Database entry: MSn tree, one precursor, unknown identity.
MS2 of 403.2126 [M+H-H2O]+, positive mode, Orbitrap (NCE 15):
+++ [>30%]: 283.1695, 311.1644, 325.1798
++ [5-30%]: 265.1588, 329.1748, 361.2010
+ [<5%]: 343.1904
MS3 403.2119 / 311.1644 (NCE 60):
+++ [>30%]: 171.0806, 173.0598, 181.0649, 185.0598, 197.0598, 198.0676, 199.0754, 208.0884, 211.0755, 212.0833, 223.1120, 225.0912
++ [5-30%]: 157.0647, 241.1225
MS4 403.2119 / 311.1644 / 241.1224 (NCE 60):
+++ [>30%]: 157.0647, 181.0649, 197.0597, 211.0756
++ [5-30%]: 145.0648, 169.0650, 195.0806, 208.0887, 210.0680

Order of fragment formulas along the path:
C23H31O6+, minus C3H8O3 gives C20H23O3+, minus C4H6O gives C16H17O2+
1. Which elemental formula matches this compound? C23H32O7
2. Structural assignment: COC(=O)C1(C)CCC(O)C2(C)c3cc(O)c(C(C)C)cc3C(O)C(OC(C)=O)C12
